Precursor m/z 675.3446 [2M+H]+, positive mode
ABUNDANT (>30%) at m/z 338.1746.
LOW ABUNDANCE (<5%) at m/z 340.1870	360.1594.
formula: C21H23NO3
instrument: Bruker timsTOF Pro 2
collision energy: 20 eV
ccs: 257.4
